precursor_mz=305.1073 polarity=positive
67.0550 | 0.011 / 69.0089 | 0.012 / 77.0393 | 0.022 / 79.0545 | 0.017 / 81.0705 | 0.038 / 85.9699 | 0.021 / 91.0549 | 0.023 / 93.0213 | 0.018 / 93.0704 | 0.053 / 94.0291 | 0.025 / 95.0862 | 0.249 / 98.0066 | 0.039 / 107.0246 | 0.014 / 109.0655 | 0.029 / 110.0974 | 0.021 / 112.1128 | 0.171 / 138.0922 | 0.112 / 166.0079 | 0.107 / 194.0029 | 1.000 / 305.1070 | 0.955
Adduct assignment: [M+H]+. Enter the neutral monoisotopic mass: 304.0994. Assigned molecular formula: C14H16N4O2S. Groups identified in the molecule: urea; pyrrolidine; furan. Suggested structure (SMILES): O=C(Nc1nnc(-c2ccco2)s1)N1CCC2(CCC2)C1. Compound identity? N-[5-(furan-2-yl)-1,3,4-thiadiazol-2-yl]-6-azaspiro[3.4]octane-6-carboxamide. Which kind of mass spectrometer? Bruker timsTOF Pro 2. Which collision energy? 20/40/60 eV combined. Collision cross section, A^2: 171.9.
